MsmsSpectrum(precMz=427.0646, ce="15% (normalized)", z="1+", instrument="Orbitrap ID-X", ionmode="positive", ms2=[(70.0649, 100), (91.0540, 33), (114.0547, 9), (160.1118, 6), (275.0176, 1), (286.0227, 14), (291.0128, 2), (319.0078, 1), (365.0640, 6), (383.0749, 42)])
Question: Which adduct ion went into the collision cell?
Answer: [M+H]+
Question: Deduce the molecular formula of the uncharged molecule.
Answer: C21H19BrN2O3
Question: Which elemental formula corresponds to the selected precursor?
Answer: C21H20BrN2O3+
Question: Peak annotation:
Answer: 383.0749 C20H20BrN2O+, 160.1118 C11H14N+, 114.0547 C5H8NO2+, 91.0540 C7H7+, 70.0649 C4H8N+
Question: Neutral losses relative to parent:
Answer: CO2 (carbon dioxide) to 383.0749
Question: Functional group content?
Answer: ketone; carbamate; benzene ring; indole; pyrrolidine; aryl bromide
Question: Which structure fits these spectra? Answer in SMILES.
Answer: [nH]1cc(C(=O)C2CCCN2C(=O)OCc2ccccc2)c2cc(Br)ccc12
